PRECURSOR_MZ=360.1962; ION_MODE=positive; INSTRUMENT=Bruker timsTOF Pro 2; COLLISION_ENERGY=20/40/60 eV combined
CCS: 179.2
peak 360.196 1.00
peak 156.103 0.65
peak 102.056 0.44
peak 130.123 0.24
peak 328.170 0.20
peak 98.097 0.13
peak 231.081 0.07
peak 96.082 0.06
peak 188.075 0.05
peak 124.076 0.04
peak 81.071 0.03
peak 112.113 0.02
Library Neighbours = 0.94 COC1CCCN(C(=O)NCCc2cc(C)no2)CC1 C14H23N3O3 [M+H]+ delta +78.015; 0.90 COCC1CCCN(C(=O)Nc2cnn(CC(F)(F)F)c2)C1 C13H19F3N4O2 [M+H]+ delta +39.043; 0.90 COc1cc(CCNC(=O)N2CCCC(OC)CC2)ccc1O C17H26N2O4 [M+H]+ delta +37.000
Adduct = [M+H]+
Neutral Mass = 359.1879
Formula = C16H29N3O4S
Precursor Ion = C16H30N3O4S+
Fragments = 328.170 C15H26N3O3S+; 231.081 C9H15N2O3S+; 156.103 C8H14NO2+; 130.123 C7H16NO+; 98.097 C6H12N+
Rdbe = 4
Smiles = COC1CCCN(C(=O)NC2CCCN(S(=O)(=O)C3CC3)C2)CC1
